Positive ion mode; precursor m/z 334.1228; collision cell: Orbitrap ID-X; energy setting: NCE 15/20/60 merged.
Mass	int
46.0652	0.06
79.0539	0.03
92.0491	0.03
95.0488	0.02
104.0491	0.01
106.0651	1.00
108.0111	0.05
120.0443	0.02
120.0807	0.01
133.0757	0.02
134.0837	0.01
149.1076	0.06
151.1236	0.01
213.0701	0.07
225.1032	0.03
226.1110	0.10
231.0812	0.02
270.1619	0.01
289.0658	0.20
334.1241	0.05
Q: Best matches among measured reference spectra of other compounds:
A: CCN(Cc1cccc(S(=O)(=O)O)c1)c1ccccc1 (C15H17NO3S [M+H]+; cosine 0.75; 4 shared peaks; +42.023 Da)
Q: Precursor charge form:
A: [M+H]+
Q: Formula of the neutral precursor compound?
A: C16H19N3O3S
Q: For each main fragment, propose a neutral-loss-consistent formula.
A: 289.0658 C14H13N2O3S+; 226.1110 C14H14N2O+; 225.1032 C14H13N2O+; 213.0701 C9H13N2O2S+; 106.0651 C7H8N+; 46.0652 C2H8N+
Q: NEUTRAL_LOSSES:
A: C2H7N (dimethylamine or ethylamine) to 289.0658
Q: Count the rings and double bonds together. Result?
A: 9
Q: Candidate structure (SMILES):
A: C(C(=O)Nc1ccccc1)N(c1ccccc1)S(=O)(=O)N(C)C
